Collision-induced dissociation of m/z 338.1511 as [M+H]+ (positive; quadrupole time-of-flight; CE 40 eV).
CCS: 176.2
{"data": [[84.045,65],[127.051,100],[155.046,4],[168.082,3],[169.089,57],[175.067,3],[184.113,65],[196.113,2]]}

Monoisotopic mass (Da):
337.1426
What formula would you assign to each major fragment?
184.113 C13H14N+; 127.051 C5H7N2O2+; 84.045 C4H6NO+
Formula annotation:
C19H19N3O3
Unsaturation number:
12
Which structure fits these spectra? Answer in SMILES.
CN(C(=O)CN1CCC(=O)NC1=O)c1ccccc1-c1ccccc1
